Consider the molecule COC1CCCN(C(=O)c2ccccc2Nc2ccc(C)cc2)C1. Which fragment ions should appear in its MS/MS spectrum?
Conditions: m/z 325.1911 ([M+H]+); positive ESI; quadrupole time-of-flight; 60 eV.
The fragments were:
S [30-100%]: [167.074, 195.069, 210.092]
M [5-30%]: [166.066, 180.082, 208.076, 209.084]
